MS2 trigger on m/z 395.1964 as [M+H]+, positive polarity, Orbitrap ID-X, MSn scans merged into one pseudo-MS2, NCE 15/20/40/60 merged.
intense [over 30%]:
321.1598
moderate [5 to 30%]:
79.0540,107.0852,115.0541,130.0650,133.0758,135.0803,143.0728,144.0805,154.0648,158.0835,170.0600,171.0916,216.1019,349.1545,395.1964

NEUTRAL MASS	394.1893
PRECURSOR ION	C23H27N2O4+
FRAGMENTS	349.1545 C21H21N2O3+, 321.1598 C20H21N2O2+, 171.0916 C11H11N2+, 144.0805 C10H10N+, 130.0650 C9H8N+
NEUTRAL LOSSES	C2H6O (ethanol) to 349.1545
DIAGNOSTIC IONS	130.0650 = indolylmethyl (quinolinium)
FORMULA	C23H26N2O4
RDBE	12
GROUPS	ester; amide; benzene ring; indole
SMILES	O(CC(=O)NC(Cc1c[nH]c2ccccc12)C(=O)OCC)c1ccc(CC)cc1
